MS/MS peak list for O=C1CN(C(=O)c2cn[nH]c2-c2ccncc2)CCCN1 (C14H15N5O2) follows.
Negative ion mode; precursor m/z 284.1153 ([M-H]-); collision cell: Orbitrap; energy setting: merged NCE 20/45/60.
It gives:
284.115, 100 = C14H14N5O2-
256.120, 6 = C13H14N5O-
241.109, 4 = C13H13N4O-
199.062, 5 = C10H7N4O-
144.056, 12 = C8H6N3-
143.048, 2 = C8H5N3-
116.050, 3
115.042, 4
102.034, 3
41.998, 14 = CNO-
